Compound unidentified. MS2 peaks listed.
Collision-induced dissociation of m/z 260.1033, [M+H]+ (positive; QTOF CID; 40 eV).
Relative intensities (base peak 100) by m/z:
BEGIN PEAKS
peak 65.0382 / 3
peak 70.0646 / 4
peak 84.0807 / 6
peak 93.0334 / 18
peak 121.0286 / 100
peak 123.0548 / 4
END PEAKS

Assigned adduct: [M+H]+. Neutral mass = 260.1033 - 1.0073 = 259.0960 Da.
Note: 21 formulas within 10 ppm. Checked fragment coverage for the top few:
C13H13N3O3 +1.3 ppm, 100%
C10H14FN3O4 -3.1 ppm, 100%
C8H14ClN7O +4.6 ppm, 100%
C7H14N7O2P +5.3 ppm, 100%
Equal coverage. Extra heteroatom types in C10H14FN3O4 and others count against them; C13H13N3O3 stands (+1.3 ppm, RDBE 9).
Taking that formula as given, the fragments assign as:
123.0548 C6H7N2O+, loss of C7H7NO2
121.0286 C7H5O2+, loss of C6H9N3O
93.0334 C6H5O+, loss of C7H9N3O2
70.0646 C4H8N+, loss of C9H6N2O3
65.0382 C5H5+, loss of C8H9N3O3
Record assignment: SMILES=c1nc(C2(NC(=O)c3ccccc3O)CCC2)no1; formula=C13H13N3O3
